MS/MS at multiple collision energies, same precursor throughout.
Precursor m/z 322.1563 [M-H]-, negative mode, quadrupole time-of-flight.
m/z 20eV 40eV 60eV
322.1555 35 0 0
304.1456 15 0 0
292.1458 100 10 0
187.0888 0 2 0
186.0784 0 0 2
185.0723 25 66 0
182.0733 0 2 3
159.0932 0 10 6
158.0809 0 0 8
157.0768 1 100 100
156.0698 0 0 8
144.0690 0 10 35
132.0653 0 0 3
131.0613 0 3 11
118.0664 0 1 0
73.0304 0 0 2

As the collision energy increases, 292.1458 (C18H18N3O-) gives way to 157.0768 (C10H9N2-) as the dominant ion.
Fragments: 304.1456 C19H18N3O-; 292.1458 C18H18N3O-; 185.0723 C11H9N2O-; 159.0932 C10H11N2-; 157.0768 C10H9N2-; 144.0690 C9H8N2-; 131.0613 C8H7N2-
Formula: C19H21N3O2
Smiles: Cc1cccc2[nH]c(CCC(=O)NC(CO)c3ccccc3)nc12
